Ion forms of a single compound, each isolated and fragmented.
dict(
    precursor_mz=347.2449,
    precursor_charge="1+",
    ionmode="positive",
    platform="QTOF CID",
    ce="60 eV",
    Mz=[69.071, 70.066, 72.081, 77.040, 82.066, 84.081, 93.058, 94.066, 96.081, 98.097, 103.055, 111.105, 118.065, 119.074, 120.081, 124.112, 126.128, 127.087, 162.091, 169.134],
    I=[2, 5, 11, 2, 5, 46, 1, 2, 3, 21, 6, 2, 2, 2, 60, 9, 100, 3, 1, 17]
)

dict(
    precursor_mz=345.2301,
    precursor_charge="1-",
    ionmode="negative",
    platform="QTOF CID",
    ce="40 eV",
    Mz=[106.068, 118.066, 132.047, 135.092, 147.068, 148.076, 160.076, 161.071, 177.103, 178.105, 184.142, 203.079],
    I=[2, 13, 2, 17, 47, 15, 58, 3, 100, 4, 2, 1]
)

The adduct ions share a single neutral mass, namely 346.2376 from 347.2449 as [M+H]+, 346.2374 from 345.2301 as [M-H]-.
1. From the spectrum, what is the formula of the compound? C19H30N4O2
2. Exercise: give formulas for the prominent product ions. from the [M+H]+ precursor, 169.134 C9H17N2O+; 126.128 C8H16N+; 120.081 C8H10N+; 98.097 C6H12N+; 84.081 C5H10N+
3. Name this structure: N-[4-(2-{[(1-propylpiperidin-4-yl)carbamoyl]amino}ethyl)phenyl]acetamide
4. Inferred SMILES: CCCN1CCC(NC(=O)NCCc2ccc(NC(C)=O)cc2)CC1
